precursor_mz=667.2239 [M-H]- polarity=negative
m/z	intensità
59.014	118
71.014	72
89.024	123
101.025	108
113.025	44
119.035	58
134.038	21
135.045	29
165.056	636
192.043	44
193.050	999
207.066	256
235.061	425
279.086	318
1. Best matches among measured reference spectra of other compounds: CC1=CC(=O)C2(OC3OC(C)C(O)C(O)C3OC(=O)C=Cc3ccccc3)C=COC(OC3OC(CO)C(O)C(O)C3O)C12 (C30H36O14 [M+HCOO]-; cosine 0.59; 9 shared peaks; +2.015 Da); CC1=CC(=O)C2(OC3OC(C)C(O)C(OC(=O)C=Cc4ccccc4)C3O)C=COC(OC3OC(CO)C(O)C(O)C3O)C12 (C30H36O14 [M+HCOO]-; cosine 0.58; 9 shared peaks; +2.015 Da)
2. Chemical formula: C31H40O16
3. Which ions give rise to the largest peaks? 235.061 C12H11O5-, 193.050 C10H9O4-, 165.056 C9H9O3-
4. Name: Scropheanoside I
5. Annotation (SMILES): COc1ccc(C=CC(=O)OC2C(C)OC(OC3C=C(CO)C4C(OC5OC(CO)C(O)C(O)C5O)OC=CC34)C(O)C2O)cc1O
6. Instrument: Orbitrap ID-X
7. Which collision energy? 30% (normalized)
